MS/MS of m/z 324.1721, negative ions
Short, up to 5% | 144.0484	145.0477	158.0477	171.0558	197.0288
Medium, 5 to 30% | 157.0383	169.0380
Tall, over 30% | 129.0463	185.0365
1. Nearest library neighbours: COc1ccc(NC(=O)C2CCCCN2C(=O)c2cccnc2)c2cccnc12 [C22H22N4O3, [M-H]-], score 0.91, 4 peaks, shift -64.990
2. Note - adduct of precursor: [M-H]-
3. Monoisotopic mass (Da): 325.1790
4. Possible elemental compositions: C12H23N9S (-1.0 ppm), C19H23N3O2 (+1.1 ppm), C15H29ClFNO3 (-8.1 ppm), C15H19N9 (+9.3 ppm); 28 CHNOPSFCl formulas within 10 ppm
5. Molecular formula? C19H23N3O2
6. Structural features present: amide; methoxy; tertiary amine; benzene ring; pyridine; piperidine
7. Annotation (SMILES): c1(NC(=O)C2CCN(C3CC3)CC2)ccc(OC)c2ncccc12
8. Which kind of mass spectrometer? Bruker timsTOF Pro 2
9. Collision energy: 60 eV
10. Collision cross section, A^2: 187.9
